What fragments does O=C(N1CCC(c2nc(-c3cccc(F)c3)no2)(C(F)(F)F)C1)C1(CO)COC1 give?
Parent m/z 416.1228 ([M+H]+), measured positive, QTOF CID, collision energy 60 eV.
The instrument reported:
85.0282 28 C4H5O2+
95.0291 77 C6H4F+
98.0400 12
118.0467 21 C5H6F2N+
135.0356 12 C7H4FN2+
146.0415 47 C6H6F2NO+
149.0514 53 C8H6FN2+
163.0307 100 C8H4FN2O+
